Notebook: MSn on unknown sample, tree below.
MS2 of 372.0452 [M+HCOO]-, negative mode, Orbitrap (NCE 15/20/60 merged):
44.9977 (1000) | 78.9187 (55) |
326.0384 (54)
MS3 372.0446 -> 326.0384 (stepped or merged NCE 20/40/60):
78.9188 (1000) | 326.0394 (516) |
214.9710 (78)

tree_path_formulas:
C15H19BrNO5- -(CH2O2)-> C14H17BrNO3-
Best-fit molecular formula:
C14H18BrNO3
Any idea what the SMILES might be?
COc1cc(C(=O)NC2CCCC2)cc(OC)c1Br
